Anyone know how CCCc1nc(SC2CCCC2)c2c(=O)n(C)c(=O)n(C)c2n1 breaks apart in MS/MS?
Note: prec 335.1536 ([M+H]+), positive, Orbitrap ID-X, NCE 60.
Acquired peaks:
57.045:5 68.013:8 74.006:19 82.029:28 83.990:4 98.006:6 107.024:9 120.045:3 141.012:40 176.082:9 194.093:3 198.033:3 210.070:43 238.052:18 239.060:4 267.091:100
